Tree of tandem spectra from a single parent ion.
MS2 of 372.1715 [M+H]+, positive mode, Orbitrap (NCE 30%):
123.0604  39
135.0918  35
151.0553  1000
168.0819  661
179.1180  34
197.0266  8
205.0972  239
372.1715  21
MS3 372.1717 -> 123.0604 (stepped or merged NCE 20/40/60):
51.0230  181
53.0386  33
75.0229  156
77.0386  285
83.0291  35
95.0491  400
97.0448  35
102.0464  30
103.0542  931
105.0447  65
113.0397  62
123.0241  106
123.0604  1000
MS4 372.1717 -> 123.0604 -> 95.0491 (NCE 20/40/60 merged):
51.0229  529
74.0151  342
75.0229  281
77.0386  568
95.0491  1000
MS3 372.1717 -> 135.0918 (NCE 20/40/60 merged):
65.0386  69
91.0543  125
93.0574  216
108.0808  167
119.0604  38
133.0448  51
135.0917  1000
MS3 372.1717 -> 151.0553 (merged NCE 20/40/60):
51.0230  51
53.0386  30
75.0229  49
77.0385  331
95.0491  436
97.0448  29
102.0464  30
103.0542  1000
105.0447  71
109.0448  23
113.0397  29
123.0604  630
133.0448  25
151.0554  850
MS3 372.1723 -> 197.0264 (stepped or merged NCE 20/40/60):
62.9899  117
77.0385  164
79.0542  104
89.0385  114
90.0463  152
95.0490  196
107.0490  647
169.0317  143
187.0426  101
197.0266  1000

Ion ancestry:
C20H23FN3O3+ -(C12H15N3O3)-> C8H8F+
C20H23FN3O3+ -(C12H12FNO3)-> C8H11N2+
C20H23FN3O3+ -(C11H15N3O2)-> C9H8FO+
FORMULA	C20H22FN3O3
SMILES	CC(=O)Nc1c(C)cc(NC(=O)NC2COc3ccc(F)cc3C2)cc1C
